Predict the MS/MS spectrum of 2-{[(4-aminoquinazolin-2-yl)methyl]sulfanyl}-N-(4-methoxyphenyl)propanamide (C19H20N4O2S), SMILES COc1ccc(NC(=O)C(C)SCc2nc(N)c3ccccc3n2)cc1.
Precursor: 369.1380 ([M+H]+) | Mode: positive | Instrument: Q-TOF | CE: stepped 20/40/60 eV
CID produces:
119.061 , 6
129.045 , 26
143.061 , 4
159.079 , 15
160.087 , 10
173.017 , 5
190.044 , 100
218.075 , 14
246.070 , 6
369.138 , 35
Collision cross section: 188.0
